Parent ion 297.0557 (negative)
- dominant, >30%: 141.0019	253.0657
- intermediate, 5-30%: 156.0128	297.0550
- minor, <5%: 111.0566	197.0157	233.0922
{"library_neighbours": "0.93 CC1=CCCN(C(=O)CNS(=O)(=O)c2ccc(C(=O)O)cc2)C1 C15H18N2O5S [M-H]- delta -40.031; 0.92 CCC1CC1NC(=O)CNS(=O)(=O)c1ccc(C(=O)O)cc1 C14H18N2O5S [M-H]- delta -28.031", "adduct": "[M-H]-", "formula": "C12H14N2O5S", "name": "4-{[(cyclopropylcarbamoyl)methyl]sulfamoyl}benzoic acid", "smiles": "O=C(CNS(=O)(=O)c1ccc(C(=O)O)cc1)NC1CC1", "instrument": "Bruker timsTOF Pro 2", "collision_energy": "20 eV", "ccs": "166.2"}
